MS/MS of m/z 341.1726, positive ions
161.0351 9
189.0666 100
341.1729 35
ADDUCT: [M+H]+
CANDIDATE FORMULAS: C17H20N6O2 (+1.6 ppm), C16H30ClFO2S (+4.2 ppm), C16H24N2O6 (+5.5 ppm), C10H25FN8S2 (+7.5 ppm); 49 CHNOPSFCl formulas within 10 ppm
FORMULA: C17H20N6O2
SMILES: CCOc1nc2cc(C(=O)NCc3ccnc(N(C)C)n3)ccc2[nH]1
INSTRUMENT: Bruker timsTOF Pro 2
COLLISION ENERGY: 20 eV
CCS: 187.2
